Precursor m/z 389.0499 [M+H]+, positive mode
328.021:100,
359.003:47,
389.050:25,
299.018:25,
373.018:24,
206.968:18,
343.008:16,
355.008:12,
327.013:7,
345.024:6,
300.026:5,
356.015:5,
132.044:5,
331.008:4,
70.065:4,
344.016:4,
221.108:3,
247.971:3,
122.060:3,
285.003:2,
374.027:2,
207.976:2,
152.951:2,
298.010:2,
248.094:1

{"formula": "C18H17BrN2O3", "precursor_ion": "C18H18BrN2O3+", "groups": "methoxy, aniline nitrogen, benzene ring, pyridine, aryl bromide", "smiles": "COc1cc(Nc2ccnc3ccc(Br)cc23)cc(OC)c1OC", "name": "SGC-GAK-1", "instrument": "Orbitrap ID-X", "collision_energy": "45% (normalized)"}
